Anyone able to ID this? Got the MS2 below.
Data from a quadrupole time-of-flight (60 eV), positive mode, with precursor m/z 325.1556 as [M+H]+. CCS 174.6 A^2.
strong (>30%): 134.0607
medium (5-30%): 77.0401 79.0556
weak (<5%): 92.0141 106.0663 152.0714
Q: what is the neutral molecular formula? C19H20N2O3
SMILES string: c1(C(=O)N(c2ccccc2)C2CCOC2)cc2c(cn1)OCCC2
